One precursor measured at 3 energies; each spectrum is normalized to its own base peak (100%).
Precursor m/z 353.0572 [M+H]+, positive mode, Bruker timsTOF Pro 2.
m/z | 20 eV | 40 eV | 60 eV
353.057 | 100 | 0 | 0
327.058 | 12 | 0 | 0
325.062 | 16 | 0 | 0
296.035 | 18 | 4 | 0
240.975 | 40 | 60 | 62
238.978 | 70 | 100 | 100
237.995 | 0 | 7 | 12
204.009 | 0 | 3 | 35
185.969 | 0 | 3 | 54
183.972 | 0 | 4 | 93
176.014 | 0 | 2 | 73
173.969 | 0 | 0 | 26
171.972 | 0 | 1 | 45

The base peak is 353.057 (C15H15Cl2N4O2+) when the collision energy is low and 238.978 (C10H5Cl2N2O+) when it is high.
FRAGMENTS	325.062 C14H15Cl2N4O+, 296.035 C13H12Cl2N3O+, 238.978 C10H5Cl2N2O+, 237.995 C10H6Cl2N3+
FORMULA	C15H14Cl2N4O2
SMILES	Clc1ccc(-n2cnc(C(=O)N3CC(=O)NC(C)C3)c2)cc1Cl
